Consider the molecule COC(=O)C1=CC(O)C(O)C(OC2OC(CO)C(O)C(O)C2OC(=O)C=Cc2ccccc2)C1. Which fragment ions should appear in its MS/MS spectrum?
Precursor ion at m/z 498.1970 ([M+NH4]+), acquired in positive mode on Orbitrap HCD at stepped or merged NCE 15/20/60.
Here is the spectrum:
- ABUNDANT (> 30 %): 131.0490 [C9H7O+], 293.1025 [C15H17O6+]
- LESS ABUNDANT (5–30 %): 69.0333 [C4H5O+], 103.0540 [C8H7+]
- LOW ABUNDANCE (≤ 5 %): 149.0597 [C9H9O2+], 275.0920 [C15H15O5+]
